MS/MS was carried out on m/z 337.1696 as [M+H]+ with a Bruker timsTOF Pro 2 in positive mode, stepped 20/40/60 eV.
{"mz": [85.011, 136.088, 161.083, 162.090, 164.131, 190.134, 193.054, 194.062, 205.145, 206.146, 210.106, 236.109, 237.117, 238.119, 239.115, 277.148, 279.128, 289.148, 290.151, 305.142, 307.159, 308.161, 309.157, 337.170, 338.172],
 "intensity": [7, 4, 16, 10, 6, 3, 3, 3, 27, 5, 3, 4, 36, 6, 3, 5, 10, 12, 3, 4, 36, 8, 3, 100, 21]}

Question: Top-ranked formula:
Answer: C16H24N4O2S
Question: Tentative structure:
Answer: CCCCc1c(C)nc2nc(SCC3CCOCO3)nn2c1C
